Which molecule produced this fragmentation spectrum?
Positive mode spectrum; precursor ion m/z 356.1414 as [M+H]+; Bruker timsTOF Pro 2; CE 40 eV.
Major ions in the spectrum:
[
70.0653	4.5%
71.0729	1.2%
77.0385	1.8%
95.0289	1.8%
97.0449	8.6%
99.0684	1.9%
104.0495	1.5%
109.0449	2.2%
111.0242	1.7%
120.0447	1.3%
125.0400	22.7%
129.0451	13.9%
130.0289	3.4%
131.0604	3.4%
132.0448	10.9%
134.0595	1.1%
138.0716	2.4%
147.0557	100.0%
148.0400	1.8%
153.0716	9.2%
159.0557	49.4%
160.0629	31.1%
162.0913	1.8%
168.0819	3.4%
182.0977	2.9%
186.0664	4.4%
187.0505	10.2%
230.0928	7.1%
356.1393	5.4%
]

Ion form [M+H]+; neutral M computed as 356.1414 - 1.0073 = 355.1341.
Elemental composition C19H18FN3O3 (+2.5 ppm, RDBE 12), picked from 71 formulas within 10 ppm.
Observed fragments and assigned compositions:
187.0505 C10H7N2O2+, loss of C9H12FNO
160.0629 C9H8N2O+, loss of C10H11FNO2
159.0557 C9H7N2O+, loss of C10H12FNO2
153.0716 C9H10FO+, loss of C10H9N3O2
147.0557 C8H7N2O+, loss of C11H12FNO2
132.0448 C8H6NO+, loss of C11H13FN2O2
129.0451 C8H5N2+, loss of C11H14FNO3
125.0400 C7H6FO+, loss of C12H13N3O2
97.0449 C6H6F+, loss of C13H13N3O3
Fragment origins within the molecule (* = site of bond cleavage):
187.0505 *C(=O)Cn1cnc2ccccc2c1=O
160.0629 *Cn1cnc2ccccc2c1=O
159.0557 *Cn1cnc2ccccc2c1=O
153.0716 *C(C)COc1ccccc1F
Annotated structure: N-[1-(2-fluorophenoxy)propan-2-yl]-2-(4-oxo-3,4-dihydroquinazolin-3-yl)acetamide (C19H18FN3O3), CC(COc1ccccc1F)NC(=O)Cn1cnc2ccccc2c1=O
